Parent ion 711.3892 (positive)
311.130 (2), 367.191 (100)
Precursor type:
[2M+Na]+
Molecular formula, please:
C19H25FN4O
What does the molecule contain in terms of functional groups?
amide, benzene ring, pyrrolidine, aryl fluoride
Write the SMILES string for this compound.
CC1(Cc2ccc(F)cc2)CCCN1C(=O)c1ncn(C(C)(C)C)n1
Identity:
1-tert-butyl-3-{2-[(4-fluorophenyl)methyl]-2-methylpyrrolidine-1-carbonyl}-1H-1,2,4-triazole
Instrument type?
Bruker timsTOF Pro 2
Which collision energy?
40 eV
CCS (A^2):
271.9
